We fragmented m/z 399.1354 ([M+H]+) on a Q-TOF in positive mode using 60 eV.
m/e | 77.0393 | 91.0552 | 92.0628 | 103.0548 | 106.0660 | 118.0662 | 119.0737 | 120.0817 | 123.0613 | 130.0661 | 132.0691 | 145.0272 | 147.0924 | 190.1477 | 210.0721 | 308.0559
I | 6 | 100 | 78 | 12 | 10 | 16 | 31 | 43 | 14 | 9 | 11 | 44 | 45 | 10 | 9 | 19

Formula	C19H21F3N2O2S
Precursor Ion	C19H22F3N2O2S+
Fragments	308.0559 C15H12F2NO2S+, 145.0272 C7H4F3+
Smiles	CCCCN1Cc2ccc(NS(=O)(=O)c3ccccc3C(F)(F)F)cc2C1
Name	N-(2-butyl-2,3-dihydro-1H-isoindol-5-yl)-2-(trifluoromethyl)benzene-1-sulfonamide
